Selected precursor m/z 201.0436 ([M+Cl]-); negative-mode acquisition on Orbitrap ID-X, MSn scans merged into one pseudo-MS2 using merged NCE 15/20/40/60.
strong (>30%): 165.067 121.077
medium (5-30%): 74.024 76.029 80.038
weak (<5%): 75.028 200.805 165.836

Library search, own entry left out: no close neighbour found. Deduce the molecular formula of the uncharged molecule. C8H10N2O2. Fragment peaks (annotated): 165.067 C8H9N2O2-, 121.077 C7H9N2-, 80.038 C4H4N2-. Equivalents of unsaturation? 5. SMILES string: O=C(O)C1CCn2cncc2C1.
